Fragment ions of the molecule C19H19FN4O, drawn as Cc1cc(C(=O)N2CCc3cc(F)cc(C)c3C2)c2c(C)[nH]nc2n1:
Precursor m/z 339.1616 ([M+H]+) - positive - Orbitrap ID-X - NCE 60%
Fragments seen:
[(120.0805 0.16) | (147.0790 0.10) (C8H9N3+) | (148.0866 1.00) (C8H10N3+)]
